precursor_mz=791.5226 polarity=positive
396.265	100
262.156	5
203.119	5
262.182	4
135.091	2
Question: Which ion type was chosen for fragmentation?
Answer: [2M+H]+
Question: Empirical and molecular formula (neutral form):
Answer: C24H33N3O2
Question: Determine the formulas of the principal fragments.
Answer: 396.265 C24H34N3O2+; 262.182 C16H24NO2+; 262.156 C14H20N3O2+; 203.119 C12H15N2O+
Question: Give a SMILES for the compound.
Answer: CCN1C(=O)CCC(C(=O)N(C)C2C3CC4CC(C3)CC2C4)C1c1ccncc1
Question: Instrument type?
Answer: Bruker timsTOF Pro 2
Question: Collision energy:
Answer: 20/40/60 eV combined
Question: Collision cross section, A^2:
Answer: 291.7
